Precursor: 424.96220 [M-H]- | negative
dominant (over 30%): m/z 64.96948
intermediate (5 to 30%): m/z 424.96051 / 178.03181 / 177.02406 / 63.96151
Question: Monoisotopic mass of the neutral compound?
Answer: 425.9707
Question: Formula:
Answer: C16H15BrN2O3S2
Question: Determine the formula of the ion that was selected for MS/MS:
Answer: C16H14BrN2O3S2-
Question: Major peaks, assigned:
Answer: 178.03181 C9H8NOS-, 177.02406 C9H7NOS-, 64.96948 HO2S-, 63.96151 O2S-
Question: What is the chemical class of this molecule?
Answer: Benzenoids > Benzene and substituted derivatives > Halobenzenes
Question: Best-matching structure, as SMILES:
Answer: CCc1cc(-c2csc(S(=O)(=O)NCc3ccc(Br)cc3)c2)on1
Question: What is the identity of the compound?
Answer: N-[(4-bromophenyl)methyl]-4-(3-ethyl-1,2-oxazol-5-yl)thiophene-2-sulfonamide
Question: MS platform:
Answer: Orbitrap ID-X
Question: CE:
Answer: NCE 30%
